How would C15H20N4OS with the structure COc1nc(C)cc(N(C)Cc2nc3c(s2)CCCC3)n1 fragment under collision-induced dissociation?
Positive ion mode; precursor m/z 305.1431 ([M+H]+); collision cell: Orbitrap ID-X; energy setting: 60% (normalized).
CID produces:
43.0177 : 0.029
55.0540 : 0.035 = C4H7+
56.0493 : 0.045
67.0540 : 0.103
91.0541 : 0.049
94.0649 : 0.066
95.0491 : 0.030
97.0759 : 0.064 = C5H9N2+
108.0807 : 0.028
111.0262 : 0.148
112.0339 : 0.052
118.0650 : 0.039
119.0729 : 0.043
122.0711 : 0.057 = C6H8N3+
123.0553 : 0.056 = C6H7N2O+
152.0529 : 1.000 = C8H10NS+
154.0976 : 0.314 = C7H12N3O+
176.0512 : 0.062
179.0619 : 0.041
